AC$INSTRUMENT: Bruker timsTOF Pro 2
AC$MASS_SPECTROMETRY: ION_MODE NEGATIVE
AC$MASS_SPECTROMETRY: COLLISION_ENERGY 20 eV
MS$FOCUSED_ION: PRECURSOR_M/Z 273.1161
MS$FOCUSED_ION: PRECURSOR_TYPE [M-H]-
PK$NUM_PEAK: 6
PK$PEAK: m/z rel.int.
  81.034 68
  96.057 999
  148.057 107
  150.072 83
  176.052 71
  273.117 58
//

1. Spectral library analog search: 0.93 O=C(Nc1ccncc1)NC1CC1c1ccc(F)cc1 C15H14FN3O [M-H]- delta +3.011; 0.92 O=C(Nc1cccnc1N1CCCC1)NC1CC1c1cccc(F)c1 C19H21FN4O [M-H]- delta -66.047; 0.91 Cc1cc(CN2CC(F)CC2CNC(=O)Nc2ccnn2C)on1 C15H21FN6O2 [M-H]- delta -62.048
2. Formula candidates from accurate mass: C14H15FN4O (+1.4 ppm), C10H20F2O6 (+2.1 ppm), C13H20ClFN2O (-5.3 ppm); 21 CHNOPSFCl formulas within 10 ppm
3. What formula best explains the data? C14H15FN4O
4. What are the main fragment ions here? 176.052 C10H7FNO-; 150.072 C9H9FN-; 148.057 C9H7FN-; 96.057 C4H6N3-
5. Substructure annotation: urea; benzene ring; pyrazole; aryl fluoride
6. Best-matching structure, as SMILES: N(C(=O)NC1CC1c1ccc(F)cc1)c1ccnn1C
